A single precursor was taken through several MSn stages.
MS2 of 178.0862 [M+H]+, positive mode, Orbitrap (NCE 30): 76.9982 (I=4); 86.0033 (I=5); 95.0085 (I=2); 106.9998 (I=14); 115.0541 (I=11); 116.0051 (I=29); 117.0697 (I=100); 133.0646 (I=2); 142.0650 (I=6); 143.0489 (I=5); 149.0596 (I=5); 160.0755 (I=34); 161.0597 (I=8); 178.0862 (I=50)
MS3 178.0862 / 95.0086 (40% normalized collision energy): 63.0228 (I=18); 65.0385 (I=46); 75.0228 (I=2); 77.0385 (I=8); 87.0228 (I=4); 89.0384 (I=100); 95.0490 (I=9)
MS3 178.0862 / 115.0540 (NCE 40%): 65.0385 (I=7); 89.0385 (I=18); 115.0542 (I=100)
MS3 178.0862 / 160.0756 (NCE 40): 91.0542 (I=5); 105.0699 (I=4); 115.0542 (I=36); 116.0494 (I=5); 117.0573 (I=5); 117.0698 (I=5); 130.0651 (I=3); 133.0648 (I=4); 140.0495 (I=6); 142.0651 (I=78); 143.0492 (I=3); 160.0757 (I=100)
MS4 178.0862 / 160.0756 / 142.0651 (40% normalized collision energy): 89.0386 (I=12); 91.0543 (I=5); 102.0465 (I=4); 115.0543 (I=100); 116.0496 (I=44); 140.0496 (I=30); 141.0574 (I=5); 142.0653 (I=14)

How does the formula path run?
C10H12NO2+, minus CH5NO2 gives C9H7+
C10H12NO2+, minus H2O gives C10H10NO+, minus H2O gives C10H8N+
formula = C10H11NO2
smiles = O=C(O)c1cccc2c1CCNC2
